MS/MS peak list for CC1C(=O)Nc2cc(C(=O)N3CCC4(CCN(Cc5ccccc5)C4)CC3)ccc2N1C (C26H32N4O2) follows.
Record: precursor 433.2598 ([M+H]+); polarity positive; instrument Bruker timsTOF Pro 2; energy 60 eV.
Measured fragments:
big peaks, 30-100% | 203.082	160.064	91.055
mid-size peaks, 5-30% | 175.087	132.069
Ion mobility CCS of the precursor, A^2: 218.2
